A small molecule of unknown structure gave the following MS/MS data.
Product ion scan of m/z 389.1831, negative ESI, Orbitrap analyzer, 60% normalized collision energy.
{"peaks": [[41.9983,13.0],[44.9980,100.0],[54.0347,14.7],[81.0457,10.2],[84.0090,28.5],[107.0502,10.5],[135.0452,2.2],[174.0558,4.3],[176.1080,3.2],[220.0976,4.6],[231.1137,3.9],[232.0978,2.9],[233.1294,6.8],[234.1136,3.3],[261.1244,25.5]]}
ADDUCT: [M+HCOO]-
FRAGMENTS: 261.1244 C14H17N2O3-; 84.0090 C3H2NO2-; 81.0457 C4H5N2-; 54.0347 C3H4N-; 41.9983 CNO-
DIAGNOSTIC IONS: 41.9983 = cyanate
FORMULA: C18H24N4O3
SMILES: Cn1nccc1C(O)CNC(=O)c1ccc(N2CCOCC2)c(C)c1
